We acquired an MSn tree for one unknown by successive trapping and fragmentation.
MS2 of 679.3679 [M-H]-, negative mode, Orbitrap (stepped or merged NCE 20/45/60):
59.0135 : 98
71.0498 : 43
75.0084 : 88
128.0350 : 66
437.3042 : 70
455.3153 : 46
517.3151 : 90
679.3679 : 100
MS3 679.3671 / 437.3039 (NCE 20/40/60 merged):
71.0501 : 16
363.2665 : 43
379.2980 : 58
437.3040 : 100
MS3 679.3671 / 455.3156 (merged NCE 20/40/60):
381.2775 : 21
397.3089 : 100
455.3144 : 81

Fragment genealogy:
C36H55O12-, minus C7H14O9 gives C29H41O3-
C36H55O12-, minus C7H12O8 gives C29H43O4-
1. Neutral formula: C36H56O12
2. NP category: Terpenoids > Triterpenoids > Ursane and Taraxastane triterpenoids
3. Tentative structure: CC1CCC2(C(=O)OC3OC(CO)C(O)C(O)C3O)CCC3(C)C(=CCC4C5(C)CC(O)C(O)C(C)(C(=O)O)C5CCC43C)C2C1(C)O
4. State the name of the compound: Suavissimoside R1
